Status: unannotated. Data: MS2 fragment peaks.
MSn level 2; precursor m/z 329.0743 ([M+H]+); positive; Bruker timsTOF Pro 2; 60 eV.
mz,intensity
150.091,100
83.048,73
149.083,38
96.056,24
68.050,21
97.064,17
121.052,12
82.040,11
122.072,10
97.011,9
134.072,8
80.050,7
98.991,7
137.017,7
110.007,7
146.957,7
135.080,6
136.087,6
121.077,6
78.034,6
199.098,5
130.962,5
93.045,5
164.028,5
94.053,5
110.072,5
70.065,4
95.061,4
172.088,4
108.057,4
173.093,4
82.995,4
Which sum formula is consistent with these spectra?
C12H16N4O3S2
In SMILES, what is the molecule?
COCc1nc2n(n1)CCCC2NS(=O)(=O)c1cccs1
